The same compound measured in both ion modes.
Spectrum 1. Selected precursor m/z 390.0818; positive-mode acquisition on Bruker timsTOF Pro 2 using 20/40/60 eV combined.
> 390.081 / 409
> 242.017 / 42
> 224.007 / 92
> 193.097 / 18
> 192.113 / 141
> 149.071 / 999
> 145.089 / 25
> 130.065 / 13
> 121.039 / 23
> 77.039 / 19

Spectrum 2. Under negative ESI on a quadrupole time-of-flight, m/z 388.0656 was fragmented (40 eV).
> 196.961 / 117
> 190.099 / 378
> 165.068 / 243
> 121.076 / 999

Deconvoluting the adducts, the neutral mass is 389.0745 from 390.0818 as [M+H]+; 389.0729 from 388.0656 as [M-H]-.
- Provide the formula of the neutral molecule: C18H20BrN3O2
- Determine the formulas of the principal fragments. from the [M-H]- precursor, 196.961 C8H6BrO-, 190.099 C10H12N3O-, 165.068 C8H9N2O2-, 121.076 C7H9N2-
- Inferred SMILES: O=C(c1[nH]nc2c1CCCC2)N1CCOC(c2cccc(Br)c2)C1
